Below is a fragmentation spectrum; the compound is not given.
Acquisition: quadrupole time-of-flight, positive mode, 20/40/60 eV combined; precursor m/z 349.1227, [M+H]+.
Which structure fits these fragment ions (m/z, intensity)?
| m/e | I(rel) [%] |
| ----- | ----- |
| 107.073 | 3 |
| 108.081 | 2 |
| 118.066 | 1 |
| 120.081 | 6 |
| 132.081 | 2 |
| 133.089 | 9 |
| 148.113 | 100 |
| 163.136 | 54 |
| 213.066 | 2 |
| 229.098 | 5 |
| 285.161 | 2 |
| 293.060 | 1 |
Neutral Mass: 348.1144
Precursor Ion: C17H21N2O4S+
Fragments: 163.136 C11H17N+; 148.113 C10H14N+; 107.073 C7H9N+
Formula: C17H20N2O4S
Rdbe: 9
Groups: carboxylic acid; aniline nitrogen; sulfonamide; benzene ring; pyridine
Name: 2-[(4-tert-butylphenyl)(methyl)sulfamoyl]pyridine-4-carboxylic acid
Smiles: CN(c1ccc(C(C)(C)C)cc1)S(=O)(=O)c1cc(C(=O)O)ccn1
